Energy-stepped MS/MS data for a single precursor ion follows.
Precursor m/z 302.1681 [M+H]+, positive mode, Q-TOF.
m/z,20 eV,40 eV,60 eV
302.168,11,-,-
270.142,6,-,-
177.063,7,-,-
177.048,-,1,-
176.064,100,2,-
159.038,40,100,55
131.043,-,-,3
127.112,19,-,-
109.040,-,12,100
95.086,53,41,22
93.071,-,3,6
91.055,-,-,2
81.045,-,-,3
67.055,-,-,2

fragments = 176.064 C6H8F2N3O+, 159.038 C6H5F2N2O+, 127.112 C8H15O+, 95.086 C7H11+
formula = C14H21F2N3O2
smiles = C(OC)C1(NC(=O)c2cc(C)n(C(F)F)n2)CCCCC1
